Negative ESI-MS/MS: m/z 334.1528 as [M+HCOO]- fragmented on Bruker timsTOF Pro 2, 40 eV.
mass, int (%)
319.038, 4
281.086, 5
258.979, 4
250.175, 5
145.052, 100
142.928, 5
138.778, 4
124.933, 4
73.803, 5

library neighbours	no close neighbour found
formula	C14H19N5O2
smiles	CC(C)(O)C(C)(C)NC(=O)c1ccc(-n2cncn2)nc1
